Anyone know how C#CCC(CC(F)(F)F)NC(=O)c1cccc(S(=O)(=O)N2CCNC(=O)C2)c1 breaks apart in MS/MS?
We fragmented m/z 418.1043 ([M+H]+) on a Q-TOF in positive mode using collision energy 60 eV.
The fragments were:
strong (>30%): 77.0387 105.0337
medium (5-30%): 93.0337 99.0553 102.0339 104.0258 115.0546 120.0208 121.0287 168.9957 170.0599 171.0632 255.0859
weak (<5%): 65.0384 71.0601 76.0306 92.0255 143.0496 148.0568 254.0785
